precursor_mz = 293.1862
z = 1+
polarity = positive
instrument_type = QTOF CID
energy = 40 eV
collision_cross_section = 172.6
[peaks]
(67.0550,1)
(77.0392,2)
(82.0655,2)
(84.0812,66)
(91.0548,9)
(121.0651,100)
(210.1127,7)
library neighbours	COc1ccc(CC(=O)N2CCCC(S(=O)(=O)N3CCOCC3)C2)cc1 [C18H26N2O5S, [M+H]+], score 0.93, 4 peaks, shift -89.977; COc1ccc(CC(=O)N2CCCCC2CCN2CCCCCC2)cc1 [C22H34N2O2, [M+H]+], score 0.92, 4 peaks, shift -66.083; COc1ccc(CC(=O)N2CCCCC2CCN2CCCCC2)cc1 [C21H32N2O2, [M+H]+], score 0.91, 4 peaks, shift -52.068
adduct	[M+H]+
formula	C16H24N2O3
groups	amide; methoxy; secondary amine; benzene ring; piperidine
smiles	COc1cccc(CN(C)C(=O)COC2CCNCC2)c1
